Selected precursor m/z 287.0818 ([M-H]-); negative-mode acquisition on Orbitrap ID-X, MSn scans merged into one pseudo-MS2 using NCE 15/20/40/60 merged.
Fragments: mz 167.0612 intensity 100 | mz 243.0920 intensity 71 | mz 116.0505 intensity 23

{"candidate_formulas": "C13H13ClN6 (+0.2 ppm), C10H22ClFN2S2 (-2.2 ppm), C11H9FN8O (+2.6 ppm), C18H12N2O2 (-2.8 ppm), C12H17ClF4O (-4.6 ppm); 24 CHNOPSFCl formulas within 5 ppm", "formula": "C18H12N2O2", "fragments": "243.0920 C17H11N2-; 167.0612 C11H7N2-; 116.0505 C8H6N-", "groups": "carboxylic acid; nitrile; benzene ring; indole", "smiles": "N#CC(=Cc1cn(-c2ccccc2)c2ccccc12)C(=O)O"}
